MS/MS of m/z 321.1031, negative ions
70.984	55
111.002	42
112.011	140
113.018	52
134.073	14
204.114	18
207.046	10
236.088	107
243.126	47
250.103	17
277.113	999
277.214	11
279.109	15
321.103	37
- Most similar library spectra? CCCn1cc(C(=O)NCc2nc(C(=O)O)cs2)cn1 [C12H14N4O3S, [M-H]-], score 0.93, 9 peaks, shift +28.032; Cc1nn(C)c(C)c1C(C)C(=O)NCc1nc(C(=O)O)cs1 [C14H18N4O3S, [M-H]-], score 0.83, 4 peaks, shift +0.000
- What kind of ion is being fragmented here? [M-H]-
- Which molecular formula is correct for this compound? C14H18N4O3S
- Ion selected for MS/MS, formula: C14H17N4O3S-
- Assign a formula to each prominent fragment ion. 277.113 C13H17N4OS-; 113.018 C4H5N2S-; 112.011 C4H4N2S-; 111.002 C4H3N2S-
- Which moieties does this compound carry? carboxylic acid; amide; pyrazole; thiazole
- Structural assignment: CCn1cc(C(=O)NCc2nc(C(=O)O)cs2)c(C(C)C)n1
- What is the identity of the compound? 2-({[1-ethyl-3-(propan-2-yl)-1H-pyrazol-4-yl]formamido}methyl)-1,3-thiazole-4-carboxylic acid
- MS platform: Bruker timsTOF Pro 2
- Energy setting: stepped 20/40/60 eV
- CCS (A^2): 179.4
